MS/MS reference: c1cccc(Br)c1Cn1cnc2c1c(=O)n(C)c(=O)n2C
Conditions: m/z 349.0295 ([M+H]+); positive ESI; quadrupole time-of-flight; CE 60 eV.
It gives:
strong (>30%): 90.047 [C7H6+] 168.966 [C7H6Br+] 89.039 [C7H5+]
